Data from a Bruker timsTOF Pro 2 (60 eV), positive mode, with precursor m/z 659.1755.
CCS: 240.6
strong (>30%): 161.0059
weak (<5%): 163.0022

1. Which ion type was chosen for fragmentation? [2M+H]+
2. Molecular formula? C16H15N3O3S
3. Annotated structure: Cc1nnc(C2COCCN2C(=O)c2csc3ccccc23)o1
4. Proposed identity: 4-(1-benzothiophene-3-carbonyl)-3-(5-methyl-1,3,4-oxadiazol-2-yl)morpholine
